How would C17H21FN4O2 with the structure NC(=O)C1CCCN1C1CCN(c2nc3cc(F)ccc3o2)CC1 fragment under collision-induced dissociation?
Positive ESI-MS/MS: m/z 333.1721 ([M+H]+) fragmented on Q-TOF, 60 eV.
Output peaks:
165.0463 100 C8H6FN2O+
191.0619 28 C10H8FN2O+
110.0972 18 C7H12N+
111.0247 8
138.0357 7 C7H5FNO+
151.0433 7
95.0294 6
137.0279 5
219.0935 4 C12H12FN2O+
163.0306 4 C8H4FN2O+
153.0468 3 C7H6FN2O+
164.0514 3 C9H7FNO+
122.0403 3
108.0246 3 C6H3FN+
177.0464 2 C9H6FN2O+
83.0297 2
